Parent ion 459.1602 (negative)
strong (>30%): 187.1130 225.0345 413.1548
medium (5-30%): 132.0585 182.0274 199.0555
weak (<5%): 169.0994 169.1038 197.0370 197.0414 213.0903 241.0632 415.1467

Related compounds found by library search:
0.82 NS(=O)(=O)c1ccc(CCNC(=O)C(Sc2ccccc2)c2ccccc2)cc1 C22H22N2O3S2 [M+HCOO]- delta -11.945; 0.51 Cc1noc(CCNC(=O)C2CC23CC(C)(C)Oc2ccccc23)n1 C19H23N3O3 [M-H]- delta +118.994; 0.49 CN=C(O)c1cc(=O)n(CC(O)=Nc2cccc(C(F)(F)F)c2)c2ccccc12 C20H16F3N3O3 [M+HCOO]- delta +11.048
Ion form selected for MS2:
[M+HCOO]-
Neutral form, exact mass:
414.1613
Empirical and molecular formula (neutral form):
C22H26N2O4S
Characteristic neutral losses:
CH2O2 (formic acid from the adduct) to 413.1548
In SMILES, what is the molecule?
CC(NC(=O)C1CC12CC(C)(C)Oc1ccccc12)c1cccc(S(N)(=O)=O)c1
Instrument:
Bruker timsTOF Pro 2
Which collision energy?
40 eV
CCS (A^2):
202.4
